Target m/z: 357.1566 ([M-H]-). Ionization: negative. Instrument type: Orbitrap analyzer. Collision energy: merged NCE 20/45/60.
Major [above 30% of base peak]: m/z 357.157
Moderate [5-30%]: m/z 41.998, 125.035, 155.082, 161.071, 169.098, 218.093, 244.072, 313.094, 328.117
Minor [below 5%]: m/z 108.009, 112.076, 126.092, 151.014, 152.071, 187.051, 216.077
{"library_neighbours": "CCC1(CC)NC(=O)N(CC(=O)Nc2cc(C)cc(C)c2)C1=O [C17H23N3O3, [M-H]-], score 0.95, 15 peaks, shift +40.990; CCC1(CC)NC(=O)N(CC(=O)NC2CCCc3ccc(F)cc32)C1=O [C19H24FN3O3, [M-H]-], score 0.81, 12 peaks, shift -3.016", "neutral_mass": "358.1641", "formula": "C18H22N4O4", "fragments": "218.093 C11H12N3O2-, 161.071 C9H9N2O-, 41.998 CNO-", "smiles": "O=C1N(CC(=O)Nc2ccc3c(c2)C(=O)NCC3)C(=O)NC1(CC)CC"}
